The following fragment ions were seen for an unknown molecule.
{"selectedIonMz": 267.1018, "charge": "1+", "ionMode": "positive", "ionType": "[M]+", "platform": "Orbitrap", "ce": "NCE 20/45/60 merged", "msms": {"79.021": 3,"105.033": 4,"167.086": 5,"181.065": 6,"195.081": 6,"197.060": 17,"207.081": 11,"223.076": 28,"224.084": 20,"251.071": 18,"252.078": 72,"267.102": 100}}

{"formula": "C17H15O3+", "smiles": "COc1c(C)c(O)cc2[o+]c(-c3ccccc3)ccc12", "name": "Dracorhodin"}
